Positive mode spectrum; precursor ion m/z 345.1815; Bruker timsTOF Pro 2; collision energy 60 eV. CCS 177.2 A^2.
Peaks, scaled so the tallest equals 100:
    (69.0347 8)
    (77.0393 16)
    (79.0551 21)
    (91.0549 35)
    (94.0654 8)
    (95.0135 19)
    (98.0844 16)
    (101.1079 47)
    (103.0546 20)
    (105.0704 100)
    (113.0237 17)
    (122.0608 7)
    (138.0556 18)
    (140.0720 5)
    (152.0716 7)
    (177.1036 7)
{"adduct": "[M+H]+", "formula": "C19H24N2O4", "smiles": "C1CCN(C(=O)C2(C(=O)O)CC2)CCN1C(=O)CCc1ccccc1"}
